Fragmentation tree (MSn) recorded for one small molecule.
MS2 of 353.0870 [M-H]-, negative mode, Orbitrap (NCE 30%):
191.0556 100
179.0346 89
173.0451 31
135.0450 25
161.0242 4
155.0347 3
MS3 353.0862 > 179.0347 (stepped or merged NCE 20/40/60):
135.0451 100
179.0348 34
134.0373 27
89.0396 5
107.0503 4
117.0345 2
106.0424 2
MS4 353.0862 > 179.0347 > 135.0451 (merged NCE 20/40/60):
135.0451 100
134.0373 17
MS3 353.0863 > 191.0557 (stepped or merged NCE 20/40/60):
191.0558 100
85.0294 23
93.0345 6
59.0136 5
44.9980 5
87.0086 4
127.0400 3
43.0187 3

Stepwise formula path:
C16H17O9- -(C7H10O5)-> C9H7O4- -(CO2)-> C8H7O2-
C16H17O9- -(C9H6O3)-> C7H11O6-
- Candidate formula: C16H18O9
- Name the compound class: Organic oxygen compounds > Organooxygen compounds > Alcohols and polyols
- Biosynthetic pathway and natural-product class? Shikimates and Phenylpropanoids / Phenylpropanoids (C6-C3)
- Suggested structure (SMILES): O=C(C=Cc1ccc(O)c(O)c1)OC1CC(O)(C(=O)O)CC(O)C1O
